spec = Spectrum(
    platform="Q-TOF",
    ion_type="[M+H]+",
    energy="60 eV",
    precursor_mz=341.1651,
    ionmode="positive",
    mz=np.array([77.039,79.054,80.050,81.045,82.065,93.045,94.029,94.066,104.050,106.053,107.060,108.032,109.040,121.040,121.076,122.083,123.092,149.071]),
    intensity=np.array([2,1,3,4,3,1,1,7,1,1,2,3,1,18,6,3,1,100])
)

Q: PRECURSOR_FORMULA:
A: C15H25N4O3S+
Q: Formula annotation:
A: C15H24N4O3S
Q: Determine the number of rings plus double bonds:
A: 6
Q: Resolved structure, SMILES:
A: C1CC(CNS(C)(=O)=O)CCN1C(=O)c1cnn2c1CCCC2
Q: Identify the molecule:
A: N-[(1-{4H,5H,6H,7H-pyrazolo[1,5-a]pyridine-3-carbonyl}piperidin-4-yl)methyl]methanesulfonamide
